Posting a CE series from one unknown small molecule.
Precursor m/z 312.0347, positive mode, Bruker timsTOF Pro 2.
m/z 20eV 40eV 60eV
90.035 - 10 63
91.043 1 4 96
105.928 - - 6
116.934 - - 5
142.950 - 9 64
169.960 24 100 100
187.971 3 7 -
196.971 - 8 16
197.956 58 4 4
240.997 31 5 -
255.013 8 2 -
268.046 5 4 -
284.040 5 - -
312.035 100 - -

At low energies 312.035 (C12H15BrN3O2+) dominates the spectrum; 169.960 (C6H5BrN+) does so at high energies.
{"adduct": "[M+H]+", "fragments": "240.997 C9H10BrN2O+; 197.956 C7H5BrNO+; 196.971 C7H6BrN2+; 169.960 C6H5BrN+; 91.043 C6H5N+; 90.035 C6H4N+", "formula": "C12H14BrN3O2", "smiles": "Cc1ccc(Br)c(C(=O)N2CCN(C)C(=O)C2)n1"}
